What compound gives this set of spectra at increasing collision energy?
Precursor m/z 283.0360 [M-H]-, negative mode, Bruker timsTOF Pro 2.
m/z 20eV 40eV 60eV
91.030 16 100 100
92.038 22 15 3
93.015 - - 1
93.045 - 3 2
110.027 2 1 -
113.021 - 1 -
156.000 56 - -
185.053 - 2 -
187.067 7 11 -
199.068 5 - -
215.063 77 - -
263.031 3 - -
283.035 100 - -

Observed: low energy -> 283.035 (C12H9F2N2O2S-) base peak; high energy -> 91.030 (C5H3N2-) base peak.
fragments: 156.000 C5H4N2O2S-, 92.038 C5H4N2-, 91.030 C5H3N2-
formula: C12H10F2N2O2S
smiles: O=S(=O)(Cc1ccc(F)cc1F)Nc1ccccn1
